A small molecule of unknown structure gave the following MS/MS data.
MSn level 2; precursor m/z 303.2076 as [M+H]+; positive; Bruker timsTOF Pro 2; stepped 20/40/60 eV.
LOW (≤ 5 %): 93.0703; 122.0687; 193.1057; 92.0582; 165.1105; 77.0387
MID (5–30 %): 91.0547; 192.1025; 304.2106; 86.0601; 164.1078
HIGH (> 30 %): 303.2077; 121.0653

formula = C18H26N2O2
smiles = C=CC1CCN(Cc2ccccc2OCC(=O)N(C)C)CC1
